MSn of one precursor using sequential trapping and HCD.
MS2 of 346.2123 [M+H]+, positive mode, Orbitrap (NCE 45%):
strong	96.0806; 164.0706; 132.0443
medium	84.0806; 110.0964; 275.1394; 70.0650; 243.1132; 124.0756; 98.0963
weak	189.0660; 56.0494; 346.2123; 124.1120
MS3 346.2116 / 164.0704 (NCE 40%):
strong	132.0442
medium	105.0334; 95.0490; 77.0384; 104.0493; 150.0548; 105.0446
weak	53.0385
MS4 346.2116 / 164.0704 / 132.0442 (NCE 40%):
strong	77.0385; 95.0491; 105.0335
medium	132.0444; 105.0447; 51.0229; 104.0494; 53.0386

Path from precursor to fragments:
C19H28N3O3+, minus C10H18N2O gives C9H10NO2+, minus CH4O gives C8H6NO+
1. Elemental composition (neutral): C19H27N3O3
2. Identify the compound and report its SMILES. COC(=O)c1ccccc1NC(=O)CN1CCC(N2CCCC2)CC1
